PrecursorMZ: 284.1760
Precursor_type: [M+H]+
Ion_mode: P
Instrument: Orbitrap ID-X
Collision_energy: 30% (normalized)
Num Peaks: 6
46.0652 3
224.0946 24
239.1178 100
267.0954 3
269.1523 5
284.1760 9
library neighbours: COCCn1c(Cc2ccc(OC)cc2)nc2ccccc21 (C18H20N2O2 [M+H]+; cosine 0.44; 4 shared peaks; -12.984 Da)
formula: C17H21N3O
fragments: 269.1523 C16H19N3O+; 239.1178 C15H15N2O+; 224.0946 C14H12N2O+
rdbe: 9
class: Biphenyls and derivatives
smiles: CN(C)C(=O)Nc1cccc(-c2ccc(N(C)C)cc2)c1
name: Atglistatin
